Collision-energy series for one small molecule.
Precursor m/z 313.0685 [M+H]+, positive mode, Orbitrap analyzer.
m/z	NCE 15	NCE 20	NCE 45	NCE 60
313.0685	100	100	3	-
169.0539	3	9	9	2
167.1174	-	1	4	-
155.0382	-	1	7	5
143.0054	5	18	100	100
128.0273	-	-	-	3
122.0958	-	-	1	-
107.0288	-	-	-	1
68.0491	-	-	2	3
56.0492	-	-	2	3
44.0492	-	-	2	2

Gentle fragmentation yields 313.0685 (C13H15ClFN4S+) as the main ion, while stronger fragmentation makes 143.0054 (C7H5ClF+) the main ion.
Fragments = 143.0054 C7H5ClF+
Formula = C13H14ClFN4S
Smiles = Fc1cccc(Cl)c1CN1CCN(c2cnsn2)CC1
Name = 1-[(2-chloro-6-fluorophenyl)methyl]-4-(1,2,5-thiadiazol-3-yl)piperazine
